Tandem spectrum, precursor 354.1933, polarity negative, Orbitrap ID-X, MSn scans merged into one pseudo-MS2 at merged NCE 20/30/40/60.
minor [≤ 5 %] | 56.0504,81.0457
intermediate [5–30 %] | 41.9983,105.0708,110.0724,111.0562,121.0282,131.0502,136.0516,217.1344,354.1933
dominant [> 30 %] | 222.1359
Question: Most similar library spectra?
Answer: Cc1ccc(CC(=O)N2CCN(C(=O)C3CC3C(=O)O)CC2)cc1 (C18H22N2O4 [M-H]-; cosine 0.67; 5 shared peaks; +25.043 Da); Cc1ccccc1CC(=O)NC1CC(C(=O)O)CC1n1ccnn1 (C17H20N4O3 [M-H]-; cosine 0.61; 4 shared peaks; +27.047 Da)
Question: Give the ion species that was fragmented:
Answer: [M-H]-
Question: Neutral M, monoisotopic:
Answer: 355.2008
Question: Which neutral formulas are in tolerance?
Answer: C19H25N5O2 (-0.7 ppm), C10H27FN9O2P (-1.0 ppm), C14H25F4N5O (+3.0 ppm); 16 CHNOPSFCl formulas within 5 ppm
Question: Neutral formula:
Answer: C19H25N5O2
Question: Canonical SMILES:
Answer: Cc1ccc(CC(=O)N2CCN(C(=O)Nc3cc(C)nn3C)CC2)cc1
